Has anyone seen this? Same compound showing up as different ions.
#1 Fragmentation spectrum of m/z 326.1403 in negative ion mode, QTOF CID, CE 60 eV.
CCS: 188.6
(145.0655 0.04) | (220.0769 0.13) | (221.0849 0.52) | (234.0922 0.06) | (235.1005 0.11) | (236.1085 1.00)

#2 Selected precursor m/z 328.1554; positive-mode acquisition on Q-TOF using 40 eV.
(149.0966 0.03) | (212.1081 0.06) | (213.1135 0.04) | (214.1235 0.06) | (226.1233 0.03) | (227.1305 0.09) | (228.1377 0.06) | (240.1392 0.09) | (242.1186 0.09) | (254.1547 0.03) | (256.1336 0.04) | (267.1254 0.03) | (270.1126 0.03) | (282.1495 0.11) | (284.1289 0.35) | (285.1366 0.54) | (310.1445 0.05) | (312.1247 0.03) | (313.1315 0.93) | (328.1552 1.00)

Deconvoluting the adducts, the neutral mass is 327.1476 from 326.1403 as [M-H]-; 327.1481 from 328.1554 as [M+H]+.
1. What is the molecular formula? C19H21NO4
2. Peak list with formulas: from the [M-H]- precursor, 236.1085 C16H14NO-, 234.0922 C16H12NO-, 221.0849 C15H11NO-, 220.0769 C15H10NO-
3. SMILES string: COc1cc(C)c(-c2cncc(C3OCCC3C(=O)O)c2)cc1C
4. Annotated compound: rac-(2R,3R)-2-[5-(4-methoxy-2,5-dimethylphenyl)pyridin-3-yl]oxolane-3-carboxylic acid
